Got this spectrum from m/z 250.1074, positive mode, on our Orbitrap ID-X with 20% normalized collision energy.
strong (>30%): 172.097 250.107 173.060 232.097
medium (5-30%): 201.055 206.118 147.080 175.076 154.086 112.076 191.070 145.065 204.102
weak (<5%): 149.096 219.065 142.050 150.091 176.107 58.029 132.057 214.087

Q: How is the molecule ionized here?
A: [M+H]+
Q: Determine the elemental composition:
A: C13H15NO4
Q: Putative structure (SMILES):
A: COc1cccc(C2C(C(=O)O)CC(=O)N2C)c1
